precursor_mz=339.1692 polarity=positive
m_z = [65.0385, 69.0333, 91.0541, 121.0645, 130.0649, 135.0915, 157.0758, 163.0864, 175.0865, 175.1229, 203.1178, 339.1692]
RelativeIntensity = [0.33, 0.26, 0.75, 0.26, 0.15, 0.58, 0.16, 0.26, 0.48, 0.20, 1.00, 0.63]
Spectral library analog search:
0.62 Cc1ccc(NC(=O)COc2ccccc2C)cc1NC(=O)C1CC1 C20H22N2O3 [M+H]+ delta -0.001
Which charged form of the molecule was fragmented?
[M+H]+
Candidate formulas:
C14H23N6O2P (-0.3 ppm), C13H27FN4OS2 (+2.6 ppm), C20H22N2O3 (-3.3 ppm), C12H24ClFN6O2 (-4.2 ppm); 22 CHNOPSFCl formulas within 5 ppm
So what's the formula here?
C20H22N2O3
Give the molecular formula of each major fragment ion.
203.1178 C12H15N2O+, 175.0865 C10H11N2O+, 135.0915 C8H11N2+, 91.0541 C7H7+, 65.0385 C5H5+
What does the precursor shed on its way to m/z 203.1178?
C8H8O2
Assigned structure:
Cc1cccc(OCC(=O)Nc2cccc(NC(=O)C3CC3)c2C)c1
Instrument:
Orbitrap ID-X, MSn scans merged into one pseudo-MS2
Collision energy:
NCE 20/30/40/60 merged
